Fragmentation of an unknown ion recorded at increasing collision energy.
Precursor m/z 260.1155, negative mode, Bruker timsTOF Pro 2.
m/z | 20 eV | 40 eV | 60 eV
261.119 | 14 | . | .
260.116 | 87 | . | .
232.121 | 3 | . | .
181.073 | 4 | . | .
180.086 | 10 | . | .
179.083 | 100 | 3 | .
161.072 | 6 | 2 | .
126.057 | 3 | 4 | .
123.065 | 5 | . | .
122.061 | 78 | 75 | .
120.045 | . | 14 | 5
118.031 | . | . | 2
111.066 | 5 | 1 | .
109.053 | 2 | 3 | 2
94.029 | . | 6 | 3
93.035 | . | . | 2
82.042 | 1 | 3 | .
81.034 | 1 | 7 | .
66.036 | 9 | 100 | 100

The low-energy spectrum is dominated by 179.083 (C9H11N2O2-), the high-energy spectrum by 66.036 (C4H4N-).
Adduct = [M-H]-
Fragments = 179.083 C9H11N2O2-; 122.061 C7H8NO-; 120.045 C7H6NO-; 66.036 C4H4N-
Formula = C12H15N5O2
Smiles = CN(Cc1nnc[nH]1)C(=O)c1onc2c1CCCC2
